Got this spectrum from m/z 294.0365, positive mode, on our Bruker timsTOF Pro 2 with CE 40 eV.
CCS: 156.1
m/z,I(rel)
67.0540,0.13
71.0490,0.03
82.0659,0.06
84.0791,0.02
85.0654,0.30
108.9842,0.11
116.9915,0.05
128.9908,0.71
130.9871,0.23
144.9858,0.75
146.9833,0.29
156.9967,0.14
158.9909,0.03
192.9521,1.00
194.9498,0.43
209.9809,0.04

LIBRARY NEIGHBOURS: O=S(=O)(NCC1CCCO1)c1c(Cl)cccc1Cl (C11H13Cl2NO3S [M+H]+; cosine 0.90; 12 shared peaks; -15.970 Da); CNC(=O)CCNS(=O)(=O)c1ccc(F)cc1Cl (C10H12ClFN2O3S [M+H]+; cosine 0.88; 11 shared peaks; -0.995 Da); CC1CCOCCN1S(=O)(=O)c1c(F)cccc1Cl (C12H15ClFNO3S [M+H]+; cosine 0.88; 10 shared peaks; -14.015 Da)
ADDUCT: [M+H]+
FORMULA: C11H13ClFNO3S
SMILES: O=S(=O)(NCC1CCCO1)c1ccc(Cl)cc1F
NAME: 4-chloro-2-fluoro-N-[(oxolan-2-yl)methyl]benzene-1-sulfonamide
